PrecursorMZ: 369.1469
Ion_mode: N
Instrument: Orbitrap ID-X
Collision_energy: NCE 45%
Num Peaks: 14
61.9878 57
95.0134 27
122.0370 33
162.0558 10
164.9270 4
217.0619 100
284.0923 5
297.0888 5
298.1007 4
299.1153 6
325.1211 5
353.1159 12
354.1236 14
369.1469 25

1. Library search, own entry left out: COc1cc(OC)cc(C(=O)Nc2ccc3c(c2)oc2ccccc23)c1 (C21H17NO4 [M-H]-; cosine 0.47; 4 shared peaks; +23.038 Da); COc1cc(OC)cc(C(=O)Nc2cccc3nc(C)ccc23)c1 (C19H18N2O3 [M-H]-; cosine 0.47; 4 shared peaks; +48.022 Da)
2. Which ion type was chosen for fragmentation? [M-H]-
3. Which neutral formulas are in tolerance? C16H29F2O3PS (-0.4 ppm), C11H27N6O4PS (-2.8 ppm), C20H22N2O5 (+3.5 ppm), C12H23F5N2O5 (+4.0 ppm); 42 CHNOPSFCl formulas within 5 ppm
4. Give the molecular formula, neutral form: C20H22N2O5
5. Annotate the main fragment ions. 354.1236 C19H18N2O5-, 217.0619 C11H9N2O3-, 122.0370 C7H6O2-
6. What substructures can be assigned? amide, lactam, methoxy, benzene ring
7. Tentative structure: COc1cc(OC)cc(C(=O)Nc2ccc(N3CCCC3=O)c(OC)c2)c1
